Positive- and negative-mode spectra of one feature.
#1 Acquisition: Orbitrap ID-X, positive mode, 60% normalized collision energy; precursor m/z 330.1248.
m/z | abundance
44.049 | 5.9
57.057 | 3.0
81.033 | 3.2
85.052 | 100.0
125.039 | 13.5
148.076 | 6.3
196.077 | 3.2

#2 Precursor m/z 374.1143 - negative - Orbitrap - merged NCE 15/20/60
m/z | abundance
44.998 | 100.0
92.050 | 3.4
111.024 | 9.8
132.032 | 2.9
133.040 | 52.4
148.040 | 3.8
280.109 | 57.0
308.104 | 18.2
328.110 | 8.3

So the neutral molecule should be 329.1175 from 330.1248 as [M+H]+, 329.1161 from 374.1143 as [M+HCOO]-.
{"formula": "C17H16FN3O3", "fragments": "from the [M+HCOO]- precursor, 328.110 C17H15FN3O3-; 148.040 C8H6NO2-; 133.040 C7H5N2O-", "smiles": "O=C(COc1ccccc1F)NCCn1cc(-c2ccoc2)cn1"}
